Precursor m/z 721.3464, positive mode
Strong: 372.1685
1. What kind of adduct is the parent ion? [2M+Na]+
2. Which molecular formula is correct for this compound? C21H23N3O2
3. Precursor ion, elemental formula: C42H46N6NaO4+
4. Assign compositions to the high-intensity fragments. 372.1685 C21H23N3NaO2+
5. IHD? 12
6. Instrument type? Bruker timsTOF Pro 2
7. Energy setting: 20/40/60 eV combined
8. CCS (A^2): 260.5
